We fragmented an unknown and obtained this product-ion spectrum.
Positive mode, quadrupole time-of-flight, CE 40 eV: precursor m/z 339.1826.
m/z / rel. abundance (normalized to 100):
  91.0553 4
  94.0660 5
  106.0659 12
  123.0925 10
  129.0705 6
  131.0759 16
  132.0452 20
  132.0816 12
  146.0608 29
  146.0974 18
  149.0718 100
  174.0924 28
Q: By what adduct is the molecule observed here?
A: [M+H]+
Q: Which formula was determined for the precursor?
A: C19H23N4O2+
Q: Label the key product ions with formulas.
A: 174.0924 C11H12NO+; 149.0718 C8H9N2O+; 146.0608 C9H8NO+
Q: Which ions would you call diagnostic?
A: 91.0553 = benzyl/tropylium
Q: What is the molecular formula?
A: C19H22N4O2
Q: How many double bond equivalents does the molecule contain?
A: 11
Q: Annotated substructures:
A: amide, aniline nitrogen, benzene ring, pyridine
Q: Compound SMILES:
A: c1(NC(=O)C2CC2)cccc(CNC(=O)c2ccc(N(C)C)nc2)c1
